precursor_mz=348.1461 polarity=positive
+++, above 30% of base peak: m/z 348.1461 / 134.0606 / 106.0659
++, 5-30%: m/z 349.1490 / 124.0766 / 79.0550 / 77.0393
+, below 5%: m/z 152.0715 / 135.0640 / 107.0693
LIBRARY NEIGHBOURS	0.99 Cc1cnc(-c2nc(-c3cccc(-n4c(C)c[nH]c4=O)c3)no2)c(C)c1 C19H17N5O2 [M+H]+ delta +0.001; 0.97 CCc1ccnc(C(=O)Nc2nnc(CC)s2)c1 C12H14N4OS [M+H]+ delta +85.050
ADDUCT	[M+H]+
NEUTRAL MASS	347.1382
FORMULA	C19H17N5O2
PRECURSOR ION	C19H18N5O2+
FRAGMENTS	106.0659 C7H8N+, 79.0550 C6H7+, 77.0393 C6H5+
GROUPS	benzene ring, pyridine, imidazole
SMILES	Cc1ccc(-c2nc(-c3cccc(-n4c(C)c[nH]c4=O)c3)no2)nc1C
NAME	1-{3-[5-(5,6-dimethylpyridin-2-yl)-1,2,4-oxadiazol-3-yl]phenyl}-5-methyl-2,3-dihydro-1H-imidazol-2-one
INSTRUMENT	Bruker timsTOF Pro 2
COLLISION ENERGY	stepped 20/40/60 eV
CCS	190.6
